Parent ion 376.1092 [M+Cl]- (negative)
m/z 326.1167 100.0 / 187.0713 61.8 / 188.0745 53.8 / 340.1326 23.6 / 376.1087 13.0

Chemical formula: C15H23N3O4S
Annotate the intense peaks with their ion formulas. 340.1326 C15H22N3O4S-; 326.1167 C14H20N3O4S-
Which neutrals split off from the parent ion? ClH (hydrogen chloride) to 340.1326
Rings/DBs: 6
In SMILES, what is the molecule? CCN1CCCC1CNC(=O)c1cc(S(N)(=O)=O)ccc1OC
Proper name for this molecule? Levosulpiride
Instrument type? Orbitrap ID-X
Which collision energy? NCE 15
